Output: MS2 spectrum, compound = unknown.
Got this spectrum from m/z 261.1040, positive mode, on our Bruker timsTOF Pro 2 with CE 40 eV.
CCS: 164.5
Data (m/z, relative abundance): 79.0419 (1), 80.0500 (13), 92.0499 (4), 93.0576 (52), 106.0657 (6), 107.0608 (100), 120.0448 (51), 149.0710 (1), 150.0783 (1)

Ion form [M+H]+; neutral M computed as 261.1040 - 1.0073 = 260.0967.
Formula: C14H13FN2O2, +2.4 ppm, RDBE 9 (one of 22 candidates at 10 ppm).
Annotated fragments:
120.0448 C7H6NO+, loss of C7H8FNO
107.0608 C6H7N2+, loss of C8H7FO2
106.0657 C7H8N+, loss of C7H6FNO2
93.0576 C6H7N+, loss of C8H7FNO2
92.0499 C6H6N+, loss of C8H8FNO2
80.0500 C5H6N+, loss of C9H8FNO2
ID: O=C(COc1ccccc1F)NCc1ccncc1  FORMULA: C14H13FN2O2
